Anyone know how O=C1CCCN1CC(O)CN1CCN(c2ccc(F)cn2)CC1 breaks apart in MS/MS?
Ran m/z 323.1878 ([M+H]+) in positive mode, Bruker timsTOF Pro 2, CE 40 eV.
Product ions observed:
86.0608; 3
96.0252; 3
96.0816; 3
98.0608; 66
124.0766; 7
137.0521; 3
139.0677; 47
142.0874; 100
163.0678; 7
165.0836; 29
179.0872; 4
220.1256; 22
Collision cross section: 175.3
